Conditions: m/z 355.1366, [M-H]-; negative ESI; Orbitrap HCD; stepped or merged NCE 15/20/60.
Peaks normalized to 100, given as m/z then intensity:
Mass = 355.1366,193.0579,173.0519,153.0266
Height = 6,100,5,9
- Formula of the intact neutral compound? C19H18F2N4O
- What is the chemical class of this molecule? Haloquinolines
- Structure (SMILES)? Cc1cc(NC(=O)Nc2ccc(N(C)C)cc2)c2cc(F)cc(F)c2n1
